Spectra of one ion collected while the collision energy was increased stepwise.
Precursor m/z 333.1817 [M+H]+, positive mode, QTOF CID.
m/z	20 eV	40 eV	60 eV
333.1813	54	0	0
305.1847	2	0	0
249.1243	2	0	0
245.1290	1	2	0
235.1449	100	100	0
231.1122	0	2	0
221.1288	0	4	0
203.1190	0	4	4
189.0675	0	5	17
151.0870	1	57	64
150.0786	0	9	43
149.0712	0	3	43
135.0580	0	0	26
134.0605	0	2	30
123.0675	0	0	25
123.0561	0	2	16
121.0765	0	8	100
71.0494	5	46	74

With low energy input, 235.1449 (C13H19N2O2+) is the prominent product ion; with high energy input, 121.0765 (C7H9N2+) is.
1. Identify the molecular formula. C18H24N2O4
2. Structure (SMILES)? CC(C)(C)C(=O)N1CCOc2ccc(NC(=O)C3CCCO3)cc21
